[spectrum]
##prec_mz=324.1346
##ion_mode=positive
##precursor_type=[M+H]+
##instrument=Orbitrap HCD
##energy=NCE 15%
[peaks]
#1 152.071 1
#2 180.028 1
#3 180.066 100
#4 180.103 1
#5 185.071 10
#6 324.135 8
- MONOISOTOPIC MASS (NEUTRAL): 323.1270
- Which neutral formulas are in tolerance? C9H19FN7O3P (+0.7 ppm), C18H17N3O3 (+1.0 ppm), C12H23Cl2N5O (-2.0 ppm), C14H21F3NO2P (+3.5 ppm), C15H24ClF2NS (-4.0 ppm); 21 CHNOPSFCl formulas within 5 ppm
- Which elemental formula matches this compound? C18H17N3O3
- What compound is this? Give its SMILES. Cc1cc(=O)c(OCC(=O)Nc2cccc3cccnc23)cn1C
